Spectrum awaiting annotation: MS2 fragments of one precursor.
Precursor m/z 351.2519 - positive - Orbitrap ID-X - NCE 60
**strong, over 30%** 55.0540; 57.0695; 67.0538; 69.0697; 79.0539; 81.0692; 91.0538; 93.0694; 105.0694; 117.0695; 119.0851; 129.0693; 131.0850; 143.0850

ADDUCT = [M+H-H2O]+
FORMULA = C21H36O5
SMILES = CCCCCC(C)(O)C=CC1C(O)CC(O)C1CC=CCCCC(=O)O
NAME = Carboprost
